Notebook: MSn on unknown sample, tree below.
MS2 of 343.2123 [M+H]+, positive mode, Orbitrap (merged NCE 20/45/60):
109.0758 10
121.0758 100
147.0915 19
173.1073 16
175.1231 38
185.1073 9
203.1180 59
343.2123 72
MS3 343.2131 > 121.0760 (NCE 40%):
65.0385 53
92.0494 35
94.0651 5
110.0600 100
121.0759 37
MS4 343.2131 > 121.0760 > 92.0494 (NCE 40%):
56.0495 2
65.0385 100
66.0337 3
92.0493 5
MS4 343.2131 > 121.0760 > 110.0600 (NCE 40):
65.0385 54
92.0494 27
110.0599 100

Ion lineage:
C19H27N4O2+ -(C12H18N2O2)-> C7H9N2+ -(CH3N)-> C6H6N+
FORMULA	C19H26N4O2
SMILES	Cc1ccc(N2CCC(C(=O)N3CCN(C4CC4)C(=O)C3)CC2)nc1
NAME	1-cyclopropyl-4-[1-(5-methylpyridin-2-yl)piperidine-4-carbonyl]piperazin-2-one
